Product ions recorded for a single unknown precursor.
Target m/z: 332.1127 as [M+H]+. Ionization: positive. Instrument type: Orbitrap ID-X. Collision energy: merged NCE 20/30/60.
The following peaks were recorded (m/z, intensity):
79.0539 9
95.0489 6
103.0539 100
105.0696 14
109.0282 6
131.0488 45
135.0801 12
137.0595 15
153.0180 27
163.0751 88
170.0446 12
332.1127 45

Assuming [M+H]+, subtracting the adduct gives 332.1127 - 1.0073 = 331.1054 Da for the neutral.
Even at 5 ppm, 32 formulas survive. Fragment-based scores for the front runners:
C17H17NO6 -0.5 ppm, 100%
C12H18ClN5O4 +2.1 ppm, 100%
C10H17N7O4S -2.6 ppm, 100%
C11H18N5O5P +2.6 ppm, 100%
C14H18FNO7 -3.9 ppm, 100%
Tied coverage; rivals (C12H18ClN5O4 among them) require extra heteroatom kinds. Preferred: C17H17NO6, -0.5 ppm, RDBE 10.
Observed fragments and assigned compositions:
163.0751 C10H11O2+, loss of C7H7NO4
153.0180 C7H5O4+, loss of C10H13NO2
137.0595 C8H9O2+, loss of C9H9NO4
135.0801 C9H11O+, loss of C8H7NO5
131.0488 C9H7O+, loss of C8H11NO5
105.0696 C8H9+, loss of C9H9NO6
103.0539 C8H7+, loss of C9H11NO6
Suggested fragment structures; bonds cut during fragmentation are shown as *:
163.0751 *C1COc2c(cccc2OC)C1
153.0180 *C(=O)c1cc(C)c(C(=O)O)o1
135.0801 *c1cccc2c1OCC(*)C2
131.0488 *c1cccc2c1OCC(*)C2
The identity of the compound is COc1cccc2c1OCC(NC(=O)c1cc(C)c(C(=O)O)o1)C2, formula C17H17NO6.
